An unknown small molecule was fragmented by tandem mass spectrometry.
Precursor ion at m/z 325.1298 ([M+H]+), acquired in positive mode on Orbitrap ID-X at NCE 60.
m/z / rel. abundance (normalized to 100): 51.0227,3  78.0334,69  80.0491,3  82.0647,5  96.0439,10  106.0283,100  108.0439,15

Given [M+H]+, one obtains M = 325.1298 - 1.0073 = 324.1225 Da.
Candidate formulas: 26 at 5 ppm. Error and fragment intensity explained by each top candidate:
C17H16N4O3 +0.9 ppm, 100%
C10H16N10OS -1.2 ppm, 100%
C14H17FN4O4 -2.7 ppm, 100%
Tied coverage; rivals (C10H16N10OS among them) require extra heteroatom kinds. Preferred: C17H16N4O3, +0.9 ppm, RDBE 12.
Key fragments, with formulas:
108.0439 C6H6NO+, loss of C11H11N3O2
106.0283 C6H4NO+, loss of C11H13N3O2
96.0439 C5H6NO+, loss of C12H11N3O2
82.0647 C5H8N+, loss of C12H9N3O3
80.0491 C5H6N+, loss of C12H11N3O3
78.0334 C5H4N+, loss of C12H13N3O3
51.0227 C4H3+, loss of C13H14N4O3
So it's O=C(c1cccnc1)N1CCC(c2nnc(-c3ccco3)o2)CC1, which fits C17H16N4O3.
